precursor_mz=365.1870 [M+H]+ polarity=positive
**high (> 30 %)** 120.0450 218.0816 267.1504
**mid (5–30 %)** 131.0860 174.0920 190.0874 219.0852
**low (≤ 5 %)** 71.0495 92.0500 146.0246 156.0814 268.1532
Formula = C22H24N2O3
Fragments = 267.1504 C17H19N2O+, 218.0816 C12H12NO3+, 190.0874 C11H12NO2+, 174.0920 C11H12NO+, 156.0814 C11H10N+, 131.0860 C10H11+, 120.0450 C7H6NO+, 92.0500 C6H6N+
Groups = amide; benzene ring
Smiles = Cc1cccc2c1CCN(C(=O)c1cccc(NC(=O)C3CCCO3)c1)C2
Instrument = Bruker timsTOF Pro 2
Collision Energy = 40 eV
Ccs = 195.0
